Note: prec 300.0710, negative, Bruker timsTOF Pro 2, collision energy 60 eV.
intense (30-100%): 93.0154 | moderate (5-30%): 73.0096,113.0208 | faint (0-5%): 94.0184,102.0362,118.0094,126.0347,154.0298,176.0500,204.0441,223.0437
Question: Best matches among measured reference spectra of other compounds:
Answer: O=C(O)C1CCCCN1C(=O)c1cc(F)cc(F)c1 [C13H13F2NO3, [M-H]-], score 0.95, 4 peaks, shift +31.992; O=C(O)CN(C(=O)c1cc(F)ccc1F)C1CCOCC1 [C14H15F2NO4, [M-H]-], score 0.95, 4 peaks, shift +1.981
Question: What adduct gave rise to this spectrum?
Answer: [M-H]-
Question: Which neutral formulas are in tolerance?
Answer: C13H16FNO4S (-0.4 ppm), C14H9F2N5O (+2.5 ppm), C10H15ClF3N3O2 (-7.3 ppm), C10H18Cl2FN3O2 (+7.5 ppm); 44 CHNOPSFCl formulas within 10 ppm
Question: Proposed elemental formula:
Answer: C14H9F2N5O
Question: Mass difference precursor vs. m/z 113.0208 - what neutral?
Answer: C8H5N5O
Question: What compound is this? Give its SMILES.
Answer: O=C(Nc1ccccc1-c1nn[nH]n1)c1cc(F)ccc1F
